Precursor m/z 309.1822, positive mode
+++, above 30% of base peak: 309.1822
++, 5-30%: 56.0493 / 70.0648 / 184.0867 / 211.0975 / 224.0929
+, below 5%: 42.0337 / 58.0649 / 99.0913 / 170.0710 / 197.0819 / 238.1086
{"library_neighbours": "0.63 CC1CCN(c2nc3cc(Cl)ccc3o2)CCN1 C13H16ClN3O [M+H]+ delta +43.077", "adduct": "[M+H]+", "formula": "C17H20N6", "smiles": "CN1CCN(c2cc3c(nn2)N2CCN3c3ccccc32)CC1", "instrument": "Orbitrap ID-X", "collision_energy": "merged NCE 20/60"}
